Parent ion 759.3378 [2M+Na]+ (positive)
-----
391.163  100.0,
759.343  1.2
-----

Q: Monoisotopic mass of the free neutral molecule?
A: 368.1736
Q: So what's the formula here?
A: C21H24N2O4
Q: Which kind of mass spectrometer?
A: Bruker timsTOF Pro 2
Q: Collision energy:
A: 20 eV
Q: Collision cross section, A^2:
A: 282.8
